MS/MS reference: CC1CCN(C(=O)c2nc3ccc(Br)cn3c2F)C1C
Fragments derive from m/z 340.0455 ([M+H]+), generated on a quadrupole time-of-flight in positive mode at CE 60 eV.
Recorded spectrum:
'107.0170','3'; '133.0203','2' <C7H2FN2+>; '134.0285','20' <C7H3FN2+>; '155.9448','7'; '160.9405','13'; '167.9449','10'; '185.9355','13'; '212.9464','100' <C7H3BrFN2+>; '240.9418','59' <C8H3BrFN2O+>; '258.9523','3' <C11H4BrN2O+>
